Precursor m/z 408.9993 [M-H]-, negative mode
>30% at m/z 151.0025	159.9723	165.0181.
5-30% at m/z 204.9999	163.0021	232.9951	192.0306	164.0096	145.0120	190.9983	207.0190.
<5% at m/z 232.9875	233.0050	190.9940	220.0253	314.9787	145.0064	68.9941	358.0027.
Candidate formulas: C11H13Cl2FN8S2 (0.0 ppm), C12H12Cl2F4N2O5 (+1.6 ppm), C18H13Cl2FN2O2S (+1.7 ppm), C12H16ClN4O4PS2 (+6.5 ppm), C10H9F6N4O3PS (+7.0 ppm); 286 CHNOPSFCl formulas within 10 ppm. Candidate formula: C18H13Cl2FN2O2S. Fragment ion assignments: 192.0306 C10H7FNS-; 190.9983 C10H4FOS-; 163.0021 C9H4FS-; 159.9723 C6H4Cl2N-; 151.0025 C8H4FS-; 145.0120 C9H5S-. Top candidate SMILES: CN(CC(=O)Nc1c(Cl)cccc1Cl)C(=O)c1cc2c(F)cccc2s1. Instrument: Bruker timsTOF Pro 2. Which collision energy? 40 eV. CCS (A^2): 198.1.
